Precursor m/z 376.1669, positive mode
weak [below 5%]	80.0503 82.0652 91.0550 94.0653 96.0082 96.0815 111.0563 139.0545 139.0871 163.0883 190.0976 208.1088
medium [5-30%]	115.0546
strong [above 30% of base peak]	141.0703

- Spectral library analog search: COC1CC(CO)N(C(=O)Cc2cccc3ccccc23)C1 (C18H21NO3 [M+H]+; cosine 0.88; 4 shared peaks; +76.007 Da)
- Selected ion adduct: [M+H]+
- Neutral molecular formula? C22H21N3O3
- Exercise: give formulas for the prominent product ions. 141.0703 C11H9+, 96.0082 C4H2NO2+, 82.0652 C5H8N+
- m/z 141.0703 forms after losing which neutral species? C11H13N3O3
- Proposed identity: 1-[(3aR,6aS)-5-(1,2-oxazole-3-carbonyl)-octahydropyrrolo[3,4-c]pyrrol-2-yl]-2-(naphthalen-1-yl)ethan-1-one
- Write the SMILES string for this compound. O=C(Cc1cccc2ccccc12)N1CC2CN(C(=O)c3ccon3)CC2C1
- Instrument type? Bruker timsTOF Pro 2
- Which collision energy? 60 eV
- Collision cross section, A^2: 185.2
